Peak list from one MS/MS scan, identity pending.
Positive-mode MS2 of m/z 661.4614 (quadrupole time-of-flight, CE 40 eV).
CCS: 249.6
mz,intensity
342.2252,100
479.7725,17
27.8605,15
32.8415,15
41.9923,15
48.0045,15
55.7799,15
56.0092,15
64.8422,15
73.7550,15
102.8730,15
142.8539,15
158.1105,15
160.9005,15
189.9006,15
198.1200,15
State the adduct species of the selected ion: [2M+Na]+. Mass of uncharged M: 319.2372. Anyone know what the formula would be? C17H29N5O. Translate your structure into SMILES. CCn1ccnc1CN1CCN(C(=O)NC2CCCCC2)CC1.
